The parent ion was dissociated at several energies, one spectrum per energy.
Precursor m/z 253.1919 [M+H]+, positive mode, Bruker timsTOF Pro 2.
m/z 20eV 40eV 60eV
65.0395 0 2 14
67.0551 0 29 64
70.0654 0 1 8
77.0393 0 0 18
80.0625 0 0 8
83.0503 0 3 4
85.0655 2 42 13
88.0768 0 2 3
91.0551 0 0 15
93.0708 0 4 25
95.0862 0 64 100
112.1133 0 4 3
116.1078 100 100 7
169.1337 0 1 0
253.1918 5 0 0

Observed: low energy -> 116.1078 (C6H14NO+) base peak; high energy -> 95.0862 (C7H11+) base peak.
1. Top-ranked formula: C14H24N2O2
2. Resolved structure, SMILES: CN(C(=O)NC12CCC(CC1)C2)C1CCOCC1
